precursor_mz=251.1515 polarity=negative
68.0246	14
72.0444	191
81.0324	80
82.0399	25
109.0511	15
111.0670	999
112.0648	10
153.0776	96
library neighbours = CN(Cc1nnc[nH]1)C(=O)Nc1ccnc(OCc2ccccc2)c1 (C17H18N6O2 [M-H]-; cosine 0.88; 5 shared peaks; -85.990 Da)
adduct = [M-H]-
formula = C12H20N4O2
fragments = 153.0776 C6H9N4O-, 111.0670 C4H7N4-, 72.0444 C3H6NO-
name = 2-(1-hydroxycyclohexyl)-N-methyl-N-[(4H-1,2,4-triazol-3-yl)methyl]acetamide
smiles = C1(O)(CC(=O)N(C)Cc2nnc[nH]2)CCCCC1
instrument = Bruker timsTOF Pro 2
collision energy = 40 eV
ccs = 179.8
